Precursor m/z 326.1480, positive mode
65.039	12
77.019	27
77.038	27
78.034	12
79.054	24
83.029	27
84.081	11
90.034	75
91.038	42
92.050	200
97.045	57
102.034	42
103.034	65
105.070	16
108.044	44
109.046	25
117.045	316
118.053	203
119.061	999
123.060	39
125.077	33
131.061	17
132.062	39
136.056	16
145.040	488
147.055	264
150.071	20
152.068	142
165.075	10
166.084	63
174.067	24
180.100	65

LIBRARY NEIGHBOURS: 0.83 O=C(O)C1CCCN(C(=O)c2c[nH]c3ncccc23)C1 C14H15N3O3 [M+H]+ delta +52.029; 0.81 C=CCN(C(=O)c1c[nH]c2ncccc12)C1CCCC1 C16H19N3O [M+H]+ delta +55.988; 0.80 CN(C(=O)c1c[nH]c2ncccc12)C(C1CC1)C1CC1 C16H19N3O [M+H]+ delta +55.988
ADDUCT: [M+H]+
FORMULA: C16H18F3N3O
SMILES: CC1(C)CN(C(=O)c2c[nH]c3ncccc23)CCC1C(F)(F)F
INSTRUMENT: Bruker timsTOF Pro 2
COLLISION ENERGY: 60 eV
CCS: 176.5
